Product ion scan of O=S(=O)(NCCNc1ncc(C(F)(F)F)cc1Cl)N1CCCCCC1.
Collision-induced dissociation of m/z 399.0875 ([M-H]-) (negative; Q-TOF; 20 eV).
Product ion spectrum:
   Ion m/z  Rel. Int.        Ion
    91.981      0.130   CH2NO2S-
   194.995      0.100
   222.989      0.031
   236.021      0.448 C8H6ClF3N3-
   299.983      1.000 C8H6ClF3N3O2S-
   399.088      0.455 C14H19ClF3N4O2S-
